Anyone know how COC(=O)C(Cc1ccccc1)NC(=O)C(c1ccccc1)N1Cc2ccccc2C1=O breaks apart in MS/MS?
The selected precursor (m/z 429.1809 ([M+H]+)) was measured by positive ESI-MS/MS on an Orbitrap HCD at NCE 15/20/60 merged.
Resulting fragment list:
222.091: 100 C15H12NO+
250.086: 70 C16H12NO2+
119.049: 22 C8H7O+
91.054: 15 C7H7+
109.064: 3
